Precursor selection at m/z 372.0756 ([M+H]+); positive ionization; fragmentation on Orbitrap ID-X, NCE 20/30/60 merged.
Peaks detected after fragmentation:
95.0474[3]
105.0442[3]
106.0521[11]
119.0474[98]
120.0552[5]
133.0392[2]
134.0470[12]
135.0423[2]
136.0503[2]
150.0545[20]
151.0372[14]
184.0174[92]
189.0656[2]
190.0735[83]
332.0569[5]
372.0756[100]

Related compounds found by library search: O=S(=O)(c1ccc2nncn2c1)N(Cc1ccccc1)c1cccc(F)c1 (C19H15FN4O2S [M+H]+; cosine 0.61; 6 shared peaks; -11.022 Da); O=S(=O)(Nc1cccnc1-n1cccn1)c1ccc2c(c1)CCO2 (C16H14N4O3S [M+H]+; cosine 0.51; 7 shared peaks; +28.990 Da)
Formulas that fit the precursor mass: C8H14F5N5O4S (-0.9 ppm), C16H13N5O4S (-1.4 ppm), C18H20Cl2FNS (+1.5 ppm), C8H21Cl2FN5O4P (-2.4 ppm); 72 CHNOPSFCl formulas within 5 ppm
What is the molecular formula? C16H13N5O4S
Structure, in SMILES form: N#CCN(c1ccc2c(c1)OCCO2)S(=O)(=O)c1ccc2nncn2c1
Name: N-(CYANOMETHYL)-N-(2,3-DIHYDRO-1,4-BENZODIOXIN-6-YL)-[1,2,4]TRIAZOLO[4,3-A]PYRIDINE-6-SULFONAMIDE
